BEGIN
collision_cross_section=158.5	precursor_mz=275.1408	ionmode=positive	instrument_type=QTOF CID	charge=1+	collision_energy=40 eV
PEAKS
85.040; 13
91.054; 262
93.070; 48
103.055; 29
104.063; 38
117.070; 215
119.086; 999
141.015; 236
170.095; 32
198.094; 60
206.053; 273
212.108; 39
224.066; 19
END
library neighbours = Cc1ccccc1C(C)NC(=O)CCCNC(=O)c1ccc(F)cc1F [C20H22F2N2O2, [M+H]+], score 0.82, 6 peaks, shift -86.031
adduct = [M+H]+
candidate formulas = C13H23O4P (+0.5 ppm), C12H22N2O3S (-5.8 ppm), C15H18N2O3 (+6.5 ppm), C12H20ClFN4 (-9.2 ppm); 19 CHNOPSFCl formulas within 10 ppm
formula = C15H18N2O3
groups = amide, imide, benzene ring
smiles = C(C(=O)NCCc1cccc(C)c1)C1CC(=O)NC1=O
